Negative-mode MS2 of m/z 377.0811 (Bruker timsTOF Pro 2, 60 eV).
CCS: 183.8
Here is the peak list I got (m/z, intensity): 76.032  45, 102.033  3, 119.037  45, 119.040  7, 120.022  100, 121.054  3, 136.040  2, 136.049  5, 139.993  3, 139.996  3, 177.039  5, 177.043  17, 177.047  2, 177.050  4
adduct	[M-H]-
neutral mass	378.0886
formula	C17H18N2O6S
precursor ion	C17H17N2O6S-
fragments	177.043 C9H7NO3-, 120.022 C7H4O2-, 76.032 C6H4-
smiles	COc1ccccc1N(C)S(=O)(=O)c1ccc(C(=O)OCC(N)=O)cc1
